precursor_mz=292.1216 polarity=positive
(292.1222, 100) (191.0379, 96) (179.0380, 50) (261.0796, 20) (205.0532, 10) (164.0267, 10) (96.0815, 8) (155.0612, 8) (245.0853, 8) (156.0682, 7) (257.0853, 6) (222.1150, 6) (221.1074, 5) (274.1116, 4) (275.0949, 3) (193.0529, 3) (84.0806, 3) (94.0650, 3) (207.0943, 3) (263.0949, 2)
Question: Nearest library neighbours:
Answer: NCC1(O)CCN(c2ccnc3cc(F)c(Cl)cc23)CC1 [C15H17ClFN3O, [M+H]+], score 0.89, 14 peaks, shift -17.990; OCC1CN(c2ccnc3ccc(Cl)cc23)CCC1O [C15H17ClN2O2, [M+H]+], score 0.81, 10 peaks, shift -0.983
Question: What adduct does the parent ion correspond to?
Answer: [M+H]+
Question: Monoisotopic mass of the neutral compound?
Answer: 291.1138
Question: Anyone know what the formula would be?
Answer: C15H18ClN3O
Question: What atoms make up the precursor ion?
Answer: C15H19ClN3O+
Question: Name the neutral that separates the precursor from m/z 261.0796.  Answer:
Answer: CH5N
Question: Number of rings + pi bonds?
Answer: 8
Question: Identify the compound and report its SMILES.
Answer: NCC1(O)CCN(c2ccnc3c(Cl)cccc23)CC1
Question: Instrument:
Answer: Bruker timsTOF Pro 2
Question: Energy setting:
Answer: 40 eV
Question: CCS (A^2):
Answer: 164.5
